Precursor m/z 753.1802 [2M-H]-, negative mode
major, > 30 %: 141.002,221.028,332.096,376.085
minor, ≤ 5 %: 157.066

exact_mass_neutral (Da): 377.0933. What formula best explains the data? C18H19NO6S. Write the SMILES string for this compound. O=C(O)C1CCCN(C(=O)c2occc2CS(=O)(=O)c2ccccc2)C1. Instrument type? Bruker timsTOF Pro 2. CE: 60 eV. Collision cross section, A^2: 256.1.
